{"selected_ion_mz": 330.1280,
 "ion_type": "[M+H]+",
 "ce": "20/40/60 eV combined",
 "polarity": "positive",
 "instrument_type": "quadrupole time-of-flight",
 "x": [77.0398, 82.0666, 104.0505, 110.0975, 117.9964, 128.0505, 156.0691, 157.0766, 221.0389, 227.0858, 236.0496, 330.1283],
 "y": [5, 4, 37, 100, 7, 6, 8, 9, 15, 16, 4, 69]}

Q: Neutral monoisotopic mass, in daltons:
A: 329.1198
Q: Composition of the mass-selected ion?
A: C17H20N3O2S+
Q: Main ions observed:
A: 221.0389 C10H9N2O2S+, 157.0766 C10H9N2+, 110.0975 C7H12N+
Q: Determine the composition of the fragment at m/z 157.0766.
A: C10H9N2+
Q: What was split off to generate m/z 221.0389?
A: C7H11N
Q: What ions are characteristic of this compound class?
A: 77.0398 = phenyl
Q: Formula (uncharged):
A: C17H19N3O2S
Q: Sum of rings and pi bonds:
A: 10
Q: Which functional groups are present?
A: sulfonamide, benzene ring, piperidine, pyrimidine
Q: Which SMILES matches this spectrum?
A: O=S(=O)(c1cnc(-c2ccccc2)nc1)N1CCCC2(CC2)C1
